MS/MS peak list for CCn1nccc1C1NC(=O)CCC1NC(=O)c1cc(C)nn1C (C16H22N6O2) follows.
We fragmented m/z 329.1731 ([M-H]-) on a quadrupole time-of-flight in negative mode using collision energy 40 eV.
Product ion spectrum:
m/e	95.0618	138.0680	160.0869	162.0671	178.0982	190.0977	190.1032	233.1024
Int.	53	8	17	100	14	19	6	4
label	C5H7N2-	C6H8N3O-	-	-	-	-	-	-
Collision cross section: 182.1
